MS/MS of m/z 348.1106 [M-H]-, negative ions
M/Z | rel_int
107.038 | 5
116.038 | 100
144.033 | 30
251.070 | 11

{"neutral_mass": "349.1175", "candidate_formulas": "C18H15N5O3 (+1.1 ppm), C12H16N9O2P (+4.1 ppm), C18H18ClF2N3 (+6.1 ppm), C10H22ClF2N5O2S (+8.0 ppm); 77 CHNOPSFCl formulas within 10 ppm", "formula": "C18H15N5O3", "precursor_ion": "C18H14N5O3-", "fragments": "116.038 C7H4N2-", "smiles": "Cc1nnc(COc2ccc(NC(=O)c3ccc4[nH]cnc4c3)cc2)o1", "name": "N-{4-[(5-methyl-1,3,4-oxadiazol-2-yl)methoxy]phenyl}-1H-1,3-benzodiazole-5-carboxamide", "instrument": "Bruker timsTOF Pro 2", "collision_energy": "40 eV", "ccs": "193.9"}
